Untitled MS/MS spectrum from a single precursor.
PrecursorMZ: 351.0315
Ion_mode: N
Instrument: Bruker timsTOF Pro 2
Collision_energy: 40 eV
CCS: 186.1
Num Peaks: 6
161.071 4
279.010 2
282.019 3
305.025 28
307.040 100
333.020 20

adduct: [M-H]-
neutral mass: 352.0381
precursor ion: C16H13Cl2N2O3-
fragments: 333.020 C16H11Cl2N2O2-, 307.040 C15H13Cl2N2O-, 305.025 C15H11Cl2N2O-, 282.019 C15H7ClN2O2-, 161.071 C9H9N2O-
neutral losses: H2O (water) to 333.020, CO2 (carbon dioxide) to 307.040, CH2O2 (formic acid (or H2O + CO)) to 305.025
formula: C16H14Cl2N2O3
rdbe: 10
groups: carboxylic acid; benzene ring; pyrimidine; aryl chloride
smiles: C(=Cc1nc(C)c(CCC(=O)O)c(=O)[nH]1)c1c(Cl)cccc1Cl
